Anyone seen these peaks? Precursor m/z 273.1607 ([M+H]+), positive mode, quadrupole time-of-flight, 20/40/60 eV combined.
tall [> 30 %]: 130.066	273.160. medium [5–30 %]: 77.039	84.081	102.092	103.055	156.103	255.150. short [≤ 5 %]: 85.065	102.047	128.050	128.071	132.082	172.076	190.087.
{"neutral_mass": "272.1525", "precursor_ion": "C16H21N2O2+", "fragments": "156.103 C8H14NO2+, 130.066 C9H8N+, 102.092 C5H12NO+", "diagnostic_ions": "77.039 = phenyl", "formula": "C16H20N2O2", "rdbe": "8", "groups": "amide; alcohol; benzene ring; indole; pyrrolidine", "smiles": "C(Cn1ccc2ccccc21)C(=O)N1CCCC1CO"}
